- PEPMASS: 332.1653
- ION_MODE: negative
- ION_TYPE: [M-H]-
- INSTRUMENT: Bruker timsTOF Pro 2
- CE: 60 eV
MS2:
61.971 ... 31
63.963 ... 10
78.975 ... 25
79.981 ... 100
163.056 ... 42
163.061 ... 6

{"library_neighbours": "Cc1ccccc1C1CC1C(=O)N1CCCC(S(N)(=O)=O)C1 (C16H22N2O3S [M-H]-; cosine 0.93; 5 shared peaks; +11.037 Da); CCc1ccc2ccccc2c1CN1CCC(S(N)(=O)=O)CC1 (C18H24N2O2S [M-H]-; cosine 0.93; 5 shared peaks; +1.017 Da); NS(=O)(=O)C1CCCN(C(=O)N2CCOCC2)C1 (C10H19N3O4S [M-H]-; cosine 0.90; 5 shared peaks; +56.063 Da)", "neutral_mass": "333.1722", "candidate_formulas": "C14H27N3O4S (+1.0 ppm), C16H29Cl2N3 (-3.8 ppm), C14H24FN3O5 (+7.7 ppm), C12H26F3N3O2S (+8.4 ppm), C17H29ClFNS (+9.8 ppm); 32 CHNOPSFCl formulas within 10 ppm", "formula": "C14H27N3O4S", "groups": "amide, tertiary amine, sulfonamide, piperidine, morpholine", "smiles": "NS(=O)(=O)C1CCCN(C(=O)CCCCN2CCOCC2)C1"}
